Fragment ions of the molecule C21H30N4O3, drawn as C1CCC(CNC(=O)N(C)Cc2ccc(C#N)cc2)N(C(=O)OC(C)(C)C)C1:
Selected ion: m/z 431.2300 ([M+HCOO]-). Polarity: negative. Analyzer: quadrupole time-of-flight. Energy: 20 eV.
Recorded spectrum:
Strong [over 30%]: 311.151 [C17H19N4O2-] / 385.224 [C21H29N4O3-]
Medium [5 to 30%]: 171.056 [C10H7N2O-]
Weak [up to 5%]: 296.128
Ion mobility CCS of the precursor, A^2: 208.2
